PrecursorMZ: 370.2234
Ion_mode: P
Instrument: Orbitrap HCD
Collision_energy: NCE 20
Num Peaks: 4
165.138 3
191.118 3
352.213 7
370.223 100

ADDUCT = [M+H]+
FORMULA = C20H27N5O2
SMILES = Cn1cc(C(=O)Nc2ccc(N3CCOCC3)cn2)c(C2CCCCC2)n1
